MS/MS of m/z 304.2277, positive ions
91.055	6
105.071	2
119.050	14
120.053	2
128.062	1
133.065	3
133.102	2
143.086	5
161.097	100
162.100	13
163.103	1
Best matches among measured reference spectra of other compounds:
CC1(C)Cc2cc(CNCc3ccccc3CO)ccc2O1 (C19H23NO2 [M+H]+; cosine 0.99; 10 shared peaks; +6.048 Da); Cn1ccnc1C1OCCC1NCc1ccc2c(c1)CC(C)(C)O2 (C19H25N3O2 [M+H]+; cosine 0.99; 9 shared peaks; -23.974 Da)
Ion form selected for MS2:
[M+H]+
Neutral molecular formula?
C19H29NO2
Q: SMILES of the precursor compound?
CC(C)C(O)C1(CNCc2ccc3c(c2)CC(C)(C)O3)CC1
Compound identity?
1-[1-({[(2,2-dimethyl-2,3-dihydro-1-benzofuran-5-yl)methyl]amino}methyl)cyclopropyl]-2-methylpropan-1-ol
Which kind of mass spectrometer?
Bruker timsTOF Pro 2
CE:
40 eV
Collision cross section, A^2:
181.5
